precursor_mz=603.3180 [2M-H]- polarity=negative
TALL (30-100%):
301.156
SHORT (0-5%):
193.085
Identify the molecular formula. C17H22N2O3
Can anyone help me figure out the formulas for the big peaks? 301.156 C17H21N2O3-
Report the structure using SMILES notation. O=C(CN1CCCC1C(=O)O)NCC1(c2ccccc2)CC1
Any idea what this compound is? 1-({[(1-phenylcyclopropyl)methyl]carbamoyl}methyl)pyrrolidine-2-carboxylic acid
MS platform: Bruker timsTOF Pro 2
CE: 40 eV
CCS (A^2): 242.1
